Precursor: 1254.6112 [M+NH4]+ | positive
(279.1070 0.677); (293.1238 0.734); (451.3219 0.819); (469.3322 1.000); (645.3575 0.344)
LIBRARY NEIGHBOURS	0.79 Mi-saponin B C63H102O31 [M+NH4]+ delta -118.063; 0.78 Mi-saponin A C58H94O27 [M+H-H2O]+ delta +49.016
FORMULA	C58H92O28
CLASS	Lipids and lipid-like molecules > Prenol lipids > Terpene glycosides
NP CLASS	Terpenoids / Triterpenoids / Oleanane triterpenoids
SMILES	CC1OC(OC2C(O)COC(OC3C(C)OC(OC4C(OC(=O)C56CCC(C)(C)CC5C5=CCC7C8(C)CC(O)C(OC9OC(C(=O)O)C(O)C(O)C9O)C(C)(CO)C8C(O)CC7(C)C5(C)CC6)OCC(O)C4O)C(O)C3O)C2O)C(O)C(O)C1O
NAME	Butyroside C
INSTRUMENT	Orbitrap ID-X
COLLISION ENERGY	NCE 15%
